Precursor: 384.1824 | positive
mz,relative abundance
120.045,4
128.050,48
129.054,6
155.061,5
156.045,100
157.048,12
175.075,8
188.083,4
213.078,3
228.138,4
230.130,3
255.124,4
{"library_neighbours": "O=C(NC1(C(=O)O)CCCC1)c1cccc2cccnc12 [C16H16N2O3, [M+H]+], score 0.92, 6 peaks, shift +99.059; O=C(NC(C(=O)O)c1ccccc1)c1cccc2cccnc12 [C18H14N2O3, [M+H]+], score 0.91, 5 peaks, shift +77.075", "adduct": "[M+H]+", "candidate_formulas": "C23H21N5O (+1.3 ppm), C20H22FN5O2 (-1.6 ppm), C15H22F5N5O (+1.8 ppm), C15H25F4N5S (-4.1 ppm), C12H27Cl2N9O (+9.3 ppm); 64 CHNOPSFCl formulas within 10 ppm", "formula": "C23H21N5O", "fragments": "156.045 C10H6NO+; 155.061 C10H7N2+; 128.050 C9H6N+", "smiles": "O=C(Nc1ccc(-c2nnc3n2CCCCC3)cc1)c1cccc2cccnc12", "instrument": "Bruker timsTOF Pro 2", "collision_energy": "60 eV", "ccs": "200.9"}
